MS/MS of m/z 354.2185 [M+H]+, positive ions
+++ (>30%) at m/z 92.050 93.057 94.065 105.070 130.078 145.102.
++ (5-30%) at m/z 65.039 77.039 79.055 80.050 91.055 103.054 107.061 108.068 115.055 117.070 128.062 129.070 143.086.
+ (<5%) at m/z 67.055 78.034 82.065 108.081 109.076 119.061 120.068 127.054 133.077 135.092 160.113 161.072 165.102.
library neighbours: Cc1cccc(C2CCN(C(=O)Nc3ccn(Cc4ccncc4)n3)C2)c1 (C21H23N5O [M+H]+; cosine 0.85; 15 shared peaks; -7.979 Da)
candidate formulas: C21H27N3O2 (+2.5 ppm), C13H31N5O4S (+4.4 ppm), C15H32ClN3O4 (+8.7 ppm); 30 CHNOPSFCl formulas within 10 ppm
formula: C21H27N3O2
fragments: 145.102 C11H13+; 105.070 C8H9+; 92.050 C6H6N+
diagnostic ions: 91.055 = benzyl/tropylium
smiles: COCCN(Cc1cccnc1)C(=O)NC1CCCc2ccc(C)cc21
instrument: Bruker timsTOF Pro 2
collision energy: 60 eV
ccs: 185.4
